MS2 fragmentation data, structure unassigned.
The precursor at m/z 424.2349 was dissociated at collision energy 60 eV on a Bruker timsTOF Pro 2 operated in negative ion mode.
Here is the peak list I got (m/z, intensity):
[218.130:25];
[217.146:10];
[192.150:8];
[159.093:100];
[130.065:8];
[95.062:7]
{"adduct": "[M+HCOO]-", "formula": "C22H29N5O", "groups": "urea; benzene ring; indole; pyrazole", "smiles": "c1(C)n[nH]c(C)c1C1CCCCCN1C(=O)NCCc1c[nH]c2ccccc12"}
